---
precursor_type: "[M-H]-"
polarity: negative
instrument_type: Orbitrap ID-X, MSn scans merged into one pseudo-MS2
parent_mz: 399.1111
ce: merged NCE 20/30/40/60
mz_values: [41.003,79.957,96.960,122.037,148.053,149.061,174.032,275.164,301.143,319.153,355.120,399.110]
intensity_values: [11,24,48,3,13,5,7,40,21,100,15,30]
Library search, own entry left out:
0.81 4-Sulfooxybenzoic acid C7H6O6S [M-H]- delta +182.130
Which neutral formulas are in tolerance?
C18H24O8S (-2.0 ppm), C15H30ClN2O2PS2 (+2.2 ppm), C14H18ClF5N6 (-4.5 ppm); 88 CHNOPSFCl formulas within 5 ppm
Determine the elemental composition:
C18H24O8S
Fragment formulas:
319.153 C18H23O5-; 275.164 C17H23O3-; 96.960 HO4S-
Ontology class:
Organic acids and derivatives > Organic sulfuric acids and derivatives
Connectivity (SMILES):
CC1CCCC(O)CCCC=Cc2cc(OS(=O)(=O)O)cc(O)c2C(=O)O1
